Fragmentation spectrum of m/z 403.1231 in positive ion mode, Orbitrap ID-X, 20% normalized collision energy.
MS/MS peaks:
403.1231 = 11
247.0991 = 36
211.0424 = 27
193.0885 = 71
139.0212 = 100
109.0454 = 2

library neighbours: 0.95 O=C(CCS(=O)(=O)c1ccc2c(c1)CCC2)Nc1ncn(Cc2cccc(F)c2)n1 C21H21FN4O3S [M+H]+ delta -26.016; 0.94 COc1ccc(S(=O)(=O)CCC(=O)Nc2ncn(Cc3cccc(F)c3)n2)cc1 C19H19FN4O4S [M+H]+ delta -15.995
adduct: [M+H]+
candidate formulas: C30H14N2 (+0.3 ppm), C19H19FN4O3S (-0.9 ppm), C19H16F6N2O (-2.1 ppm), C13H19ClN8O5 (-2.2 ppm); 89 CHNOPSFCl formulas within 5 ppm
formula: C19H19FN4O3S
smiles: Cc1ccc(S(=O)(=O)CCC(=O)Nc2ncn(Cc3cccc(F)c3)n2)cc1
